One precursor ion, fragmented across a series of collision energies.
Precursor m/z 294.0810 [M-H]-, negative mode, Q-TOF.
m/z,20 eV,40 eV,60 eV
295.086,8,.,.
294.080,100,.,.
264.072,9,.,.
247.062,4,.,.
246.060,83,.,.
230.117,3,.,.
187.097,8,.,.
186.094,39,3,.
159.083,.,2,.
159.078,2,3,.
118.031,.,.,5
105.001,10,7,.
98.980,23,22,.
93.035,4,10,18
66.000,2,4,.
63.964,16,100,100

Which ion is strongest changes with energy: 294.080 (C14H16NO4S-) at the low end, 63.964 (O2S-) at the high end.
formula	C14H17NO4S
smiles	O=C(NC1CCCOc2ccccc21)C1CS(=O)(=O)C1
